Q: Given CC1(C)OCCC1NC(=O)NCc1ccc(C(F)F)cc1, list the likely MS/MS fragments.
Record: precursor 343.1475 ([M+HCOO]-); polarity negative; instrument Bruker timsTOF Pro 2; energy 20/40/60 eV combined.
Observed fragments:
#Peak m/z	I(rel)
116.0510	2
127.0350	3
136.0583	59
277.1342	23
297.1421	100
343.1435	4
CCS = 183.0
